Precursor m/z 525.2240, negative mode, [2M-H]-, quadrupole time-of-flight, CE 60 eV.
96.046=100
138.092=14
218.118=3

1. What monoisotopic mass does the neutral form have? 263.1158
2. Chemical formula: C14H17NO4
3. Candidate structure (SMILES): O=C(CC1CC=CCC1)NCc1ccc(C(=O)O)o1
